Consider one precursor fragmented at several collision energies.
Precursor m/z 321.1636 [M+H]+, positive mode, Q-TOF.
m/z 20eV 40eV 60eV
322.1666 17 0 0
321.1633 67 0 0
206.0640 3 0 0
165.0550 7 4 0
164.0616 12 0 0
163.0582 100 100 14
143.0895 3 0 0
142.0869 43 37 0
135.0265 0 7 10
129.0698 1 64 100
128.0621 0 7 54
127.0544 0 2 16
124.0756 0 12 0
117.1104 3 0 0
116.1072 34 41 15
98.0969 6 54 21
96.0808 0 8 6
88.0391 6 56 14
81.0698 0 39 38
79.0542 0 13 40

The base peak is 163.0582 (C10H11S+) when the collision energy is low and 129.0698 (C10H9+) when it is high.
List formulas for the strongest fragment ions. 163.0582 C10H11S+; 142.0869 C7H12NO2+; 129.0698 C10H9+; 128.0621 C10H8+; 127.0544 C10H7+; 124.0756 C7H10NO+; 116.1072 C6H14NO+; 98.0969 C6H12N+
Proposed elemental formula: C17H24N2O2S
Top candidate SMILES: O=C(NCC1SCCc2ccccc21)N1CCCC(CO)C1
